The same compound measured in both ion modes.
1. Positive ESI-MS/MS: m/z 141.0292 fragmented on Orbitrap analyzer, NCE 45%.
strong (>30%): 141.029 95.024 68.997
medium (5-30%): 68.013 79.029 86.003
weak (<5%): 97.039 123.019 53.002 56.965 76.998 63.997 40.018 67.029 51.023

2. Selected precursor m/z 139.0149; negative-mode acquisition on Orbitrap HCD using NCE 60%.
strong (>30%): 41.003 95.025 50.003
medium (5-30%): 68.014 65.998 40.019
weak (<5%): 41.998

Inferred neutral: 140.0219 from 141.0292 as [M+H]+; 140.0222 from 139.0149 as [M-H]-
Formula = C5H4N2O3
Fragments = from the [M-H]- precursor, 95.025 C4H3N2O-
Smiles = O=C(O)c1c[nH]ncc1=O
